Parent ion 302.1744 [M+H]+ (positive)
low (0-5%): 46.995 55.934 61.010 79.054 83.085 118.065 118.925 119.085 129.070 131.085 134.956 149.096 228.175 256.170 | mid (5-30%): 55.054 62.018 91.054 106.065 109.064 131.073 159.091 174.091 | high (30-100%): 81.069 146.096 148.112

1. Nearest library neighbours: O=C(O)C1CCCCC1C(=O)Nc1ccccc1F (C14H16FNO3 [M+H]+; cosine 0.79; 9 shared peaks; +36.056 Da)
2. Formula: C18H23NO3
3. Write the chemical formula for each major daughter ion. 174.091 C11H12NO+; 148.112 C10H14N+; 146.096 C10H12N+; 106.065 C7H8N+; 81.069 C6H9+
4. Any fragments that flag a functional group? 91.054 = benzyl/tropylium
5. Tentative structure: O=C(O)C1CCCCC1C(=O)Nc1ccc2c(c1)CCCC2
6. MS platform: Orbitrap ID-X
7. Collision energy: 60% (normalized)
